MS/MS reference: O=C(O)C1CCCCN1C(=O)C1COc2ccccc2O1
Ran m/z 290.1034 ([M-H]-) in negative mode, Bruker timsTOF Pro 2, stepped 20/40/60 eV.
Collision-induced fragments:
low abundance [<5%] | 290.1035	246.1138
less abundant [5-30%] | 108.0210
abundant [>30%] | 128.0715	109.0289
Ion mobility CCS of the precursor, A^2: 235.5
